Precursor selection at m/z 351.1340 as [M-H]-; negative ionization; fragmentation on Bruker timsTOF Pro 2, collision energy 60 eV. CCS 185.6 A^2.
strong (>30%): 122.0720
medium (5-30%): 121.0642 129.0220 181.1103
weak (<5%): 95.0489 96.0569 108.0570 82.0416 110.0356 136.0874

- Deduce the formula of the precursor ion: C15H20ClN6O2-
- Which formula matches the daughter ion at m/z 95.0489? C6H7O-
- For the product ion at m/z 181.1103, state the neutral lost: C7H7ClN2O
- Deduce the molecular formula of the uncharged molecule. C15H21ClN6O2
- How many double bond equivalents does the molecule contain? 8
- Anyone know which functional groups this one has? amide, pyrazole, aryl chloride
- Enter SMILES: Cc1n[nH]c(C2CCC(CNC(=O)Cn3nc(C)c(Cl)c3C)O2)n1
